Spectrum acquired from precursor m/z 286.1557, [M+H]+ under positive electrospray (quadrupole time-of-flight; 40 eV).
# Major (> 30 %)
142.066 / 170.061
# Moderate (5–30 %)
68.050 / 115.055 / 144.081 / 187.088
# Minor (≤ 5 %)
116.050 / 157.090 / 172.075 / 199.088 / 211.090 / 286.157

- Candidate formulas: C9H19N9S (0.0 ppm), C16H19N3O2 (+2.4 ppm), C12H25ClFNO3 (-8.0 ppm), C9H24FN5S2 (+9.5 ppm); 20 CHNOPSFCl formulas within 10 ppm
- Composition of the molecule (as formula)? C16H19N3O2
- Fragment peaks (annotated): 170.061 C11H8NO+; 144.081 C10H10N+; 142.066 C10H8N+
- Which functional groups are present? amide; methoxy; secondary amine; benzene ring; pyridine; pyrrolidine
- Compound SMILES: COC1CNCC1NC(=O)c1ccc2nc(C)ccc2c1
